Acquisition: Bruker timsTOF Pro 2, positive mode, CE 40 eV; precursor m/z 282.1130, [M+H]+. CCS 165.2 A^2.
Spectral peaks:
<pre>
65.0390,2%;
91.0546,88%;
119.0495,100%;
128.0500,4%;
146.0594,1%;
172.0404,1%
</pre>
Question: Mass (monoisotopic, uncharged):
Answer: 281.1052
Question: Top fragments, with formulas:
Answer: 128.0500 C9H6N+; 119.0495 C8H7O+; 91.0546 C7H7+
Question: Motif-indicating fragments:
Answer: 91.0546 = benzyl/tropylium
Question: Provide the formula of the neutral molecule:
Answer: C17H15NO3
Question: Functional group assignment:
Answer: carboxylic acid; amide; benzene ring
Question: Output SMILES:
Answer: Cc1ccccc1C(=O)N1CCc2cc(C(=O)O)ccc21
